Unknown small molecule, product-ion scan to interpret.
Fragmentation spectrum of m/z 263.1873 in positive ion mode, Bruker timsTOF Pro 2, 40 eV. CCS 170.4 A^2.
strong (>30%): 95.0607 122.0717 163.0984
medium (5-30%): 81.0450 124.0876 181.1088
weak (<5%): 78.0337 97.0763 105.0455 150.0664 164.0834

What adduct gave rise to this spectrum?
[M+H]+
What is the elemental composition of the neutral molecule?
C14H22N4O
Which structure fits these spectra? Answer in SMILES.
CNc1nc(C)cc(C(=O)N(C)C(C)C2(C)CC2)n1
Name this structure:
N,6-dimethyl-2-(methylamino)-N-[1-(1-methylcyclopropyl)ethyl]pyrimidine-4-carboxamide
